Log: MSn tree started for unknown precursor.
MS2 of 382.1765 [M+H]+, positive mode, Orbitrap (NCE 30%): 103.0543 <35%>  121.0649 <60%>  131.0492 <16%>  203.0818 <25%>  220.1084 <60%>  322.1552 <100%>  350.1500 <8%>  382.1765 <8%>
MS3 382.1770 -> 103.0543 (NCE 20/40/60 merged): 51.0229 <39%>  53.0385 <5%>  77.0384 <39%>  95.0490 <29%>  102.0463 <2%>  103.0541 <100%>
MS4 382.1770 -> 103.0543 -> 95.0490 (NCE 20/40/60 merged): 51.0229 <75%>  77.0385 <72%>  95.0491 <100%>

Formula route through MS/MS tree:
C21H24N3O4+ -(C13H17N3O4)-> C8H7+
FORMULA: C21H23N3O4
SMILES: COC(=O)C(Cc1ccccc1)NC(=O)c1cc(C(C)C)nc2onc(C)c12
NAME: EiM08-20111
